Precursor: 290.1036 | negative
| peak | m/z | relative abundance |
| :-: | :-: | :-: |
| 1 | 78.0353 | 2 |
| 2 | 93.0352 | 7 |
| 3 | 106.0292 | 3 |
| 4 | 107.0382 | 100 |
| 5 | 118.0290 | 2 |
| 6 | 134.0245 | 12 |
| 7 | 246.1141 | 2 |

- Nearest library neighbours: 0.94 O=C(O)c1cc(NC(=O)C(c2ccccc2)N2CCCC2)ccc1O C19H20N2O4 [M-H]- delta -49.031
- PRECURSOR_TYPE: [M-H]-
- What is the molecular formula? C15H17NO5
- Formula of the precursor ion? C15H16NO5-
- Please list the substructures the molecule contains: carboxylic acid, amide, phenol, benzene ring
- So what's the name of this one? 2-hydroxy-5-{2-methyl-7-oxabicyclo[2.2.1]heptane-2-amido}benzoic acid
- Connectivity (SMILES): c1cc(NC(=O)C2(C)CC3CCC2O3)cc(C(=O)O)c1O
- MS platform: Bruker timsTOF Pro 2
- Energy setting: 60 eV
- Collision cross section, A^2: 171.3
